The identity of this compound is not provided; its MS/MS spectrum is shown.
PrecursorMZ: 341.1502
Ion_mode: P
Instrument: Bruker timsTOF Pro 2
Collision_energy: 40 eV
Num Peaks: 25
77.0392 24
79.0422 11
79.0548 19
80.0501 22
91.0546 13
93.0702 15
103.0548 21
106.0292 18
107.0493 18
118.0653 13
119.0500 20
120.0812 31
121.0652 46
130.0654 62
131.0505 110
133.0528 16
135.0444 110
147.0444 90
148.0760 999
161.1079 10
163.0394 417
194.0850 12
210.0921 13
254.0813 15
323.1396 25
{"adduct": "[M+H]+", "formula": "C19H20N2O4", "smiles": "Cc1cc(C(=O)O)cc(C(=O)N(C)C2CCOC2c2cccnc2)c1"}
